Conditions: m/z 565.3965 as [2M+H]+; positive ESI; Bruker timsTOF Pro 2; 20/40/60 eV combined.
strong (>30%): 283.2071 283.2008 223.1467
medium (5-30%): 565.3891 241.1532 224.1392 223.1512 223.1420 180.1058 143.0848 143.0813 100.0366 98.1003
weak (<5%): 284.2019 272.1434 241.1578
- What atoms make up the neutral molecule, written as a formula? C15H26N2O3
- Resolved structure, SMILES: CC(C)OC1CCC(NC(=O)C2CC(=O)N(C)C2)CC1
- Identified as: 1-methyl-5-oxo-N-[4-(propan-2-yloxy)cyclohexyl]pyrrolidine-3-carboxamide
